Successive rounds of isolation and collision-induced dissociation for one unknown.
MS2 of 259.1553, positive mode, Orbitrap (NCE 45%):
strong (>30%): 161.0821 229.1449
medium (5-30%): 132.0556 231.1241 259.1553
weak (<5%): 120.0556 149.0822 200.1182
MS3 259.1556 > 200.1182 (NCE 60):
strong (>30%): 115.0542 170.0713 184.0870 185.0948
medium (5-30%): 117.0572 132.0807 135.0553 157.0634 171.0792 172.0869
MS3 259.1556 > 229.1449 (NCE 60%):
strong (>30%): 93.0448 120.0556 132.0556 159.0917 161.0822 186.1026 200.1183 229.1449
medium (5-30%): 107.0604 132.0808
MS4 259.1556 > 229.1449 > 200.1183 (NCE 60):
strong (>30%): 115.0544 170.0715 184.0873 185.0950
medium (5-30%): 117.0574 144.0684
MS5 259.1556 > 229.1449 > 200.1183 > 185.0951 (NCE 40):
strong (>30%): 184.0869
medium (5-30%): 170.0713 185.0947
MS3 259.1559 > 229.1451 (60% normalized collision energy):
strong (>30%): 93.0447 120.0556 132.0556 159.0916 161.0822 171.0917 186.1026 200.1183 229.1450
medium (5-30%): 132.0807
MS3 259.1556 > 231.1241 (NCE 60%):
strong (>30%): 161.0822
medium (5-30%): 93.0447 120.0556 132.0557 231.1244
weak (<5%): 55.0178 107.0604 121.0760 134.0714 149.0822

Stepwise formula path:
C14H19N4O+ -(C2H5NO)-> C12H14N3+
C14H19N4O+ -(CH2O)-> C13H17N4+ -(CH3N)-> C12H14N3+ -(CH3)-> C11H11N3+
C14H19N4O+ -(C2H4)-> C12H15N4O+
{"adduct": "[M+H]+", "formula": "C14H18N4O", "smiles": "Cc1nc(N2CCC3(CCO3)CC2)c2cc[nH]c2n1", "name": "7-{2-methyl-7H-pyrrolo[2,3-d]pyrimidin-4-yl}-1-oxa-7-azaspiro[3.5]nonane"}
